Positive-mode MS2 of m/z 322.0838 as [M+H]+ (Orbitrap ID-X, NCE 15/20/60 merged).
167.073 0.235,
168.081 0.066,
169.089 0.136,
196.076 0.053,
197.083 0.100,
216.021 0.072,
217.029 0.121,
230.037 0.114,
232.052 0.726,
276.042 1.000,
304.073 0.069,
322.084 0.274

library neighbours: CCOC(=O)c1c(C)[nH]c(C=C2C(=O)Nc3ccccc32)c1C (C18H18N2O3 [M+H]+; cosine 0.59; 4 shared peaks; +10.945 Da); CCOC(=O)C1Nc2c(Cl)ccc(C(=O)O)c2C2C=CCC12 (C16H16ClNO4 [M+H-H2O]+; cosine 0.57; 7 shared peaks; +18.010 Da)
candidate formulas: C16H16ClNO4 (-0.8 ppm), C11H17Cl2N5O2 (+1.8 ppm), C10H11N9O2S (+2.7 ppm), C10H19F3NO3PS (-3.2 ppm); 35 CHNOPSFCl formulas within 5 ppm
formula: C16H16ClNO4
smiles: Cc1c(C(=O)OCC)cc(-c2cc(Cl)ccc2C(=O)O)n1C
name: 4-Chloro-2-(4-(ethoxycarbonyl)-1,5-dimethyl-1H-pyrrol-2-yl)benzoic acid
